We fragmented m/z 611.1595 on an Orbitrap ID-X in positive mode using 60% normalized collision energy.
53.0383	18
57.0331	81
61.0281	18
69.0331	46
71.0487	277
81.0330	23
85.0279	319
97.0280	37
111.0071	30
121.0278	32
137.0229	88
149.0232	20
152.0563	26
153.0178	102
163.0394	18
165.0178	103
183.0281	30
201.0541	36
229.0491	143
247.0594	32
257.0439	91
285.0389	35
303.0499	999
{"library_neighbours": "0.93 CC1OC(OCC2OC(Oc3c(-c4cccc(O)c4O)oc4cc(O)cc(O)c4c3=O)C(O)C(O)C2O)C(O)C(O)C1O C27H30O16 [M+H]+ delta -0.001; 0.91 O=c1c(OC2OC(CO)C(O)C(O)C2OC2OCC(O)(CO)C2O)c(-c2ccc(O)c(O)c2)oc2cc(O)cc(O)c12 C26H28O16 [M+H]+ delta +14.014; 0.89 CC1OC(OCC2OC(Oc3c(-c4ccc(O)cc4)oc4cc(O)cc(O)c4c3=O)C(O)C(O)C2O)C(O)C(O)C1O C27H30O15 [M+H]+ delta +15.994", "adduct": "[M+H]+", "formula": "C27H30O16", "fragments": "303.0499 C15H11O7+; 85.0279 C4H5O2+; 71.0487 C4H7O+", "class": "Flavonoids / Flavonoid glycosides", "np_class": "Shikimates and Phenylpropanoids; Flavonoids; Flavonols", "smiles": "CC1OC(OCC2OC(Oc3c(-c4ccc(O)c(O)c4)oc4cc(O)cc(O)c4c3=O)C(O)C(O)C2O)C(O)C(O)C1O", "name": "RUTIN", "reported_from": "Hypericum perforatum, Styphnolobium japonicum and 668 more"}
